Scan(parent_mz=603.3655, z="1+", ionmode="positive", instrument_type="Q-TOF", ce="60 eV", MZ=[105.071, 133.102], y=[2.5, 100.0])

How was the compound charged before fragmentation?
[2M+H]+
So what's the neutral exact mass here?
301.1790
Formula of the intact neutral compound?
C17H23N3O2
What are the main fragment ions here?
133.102 C10H13+
Rings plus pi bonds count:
8
Structural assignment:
Cc1cc(C)c(CN2CCN3C(=O)C(=O)NCC3C2)cc1C
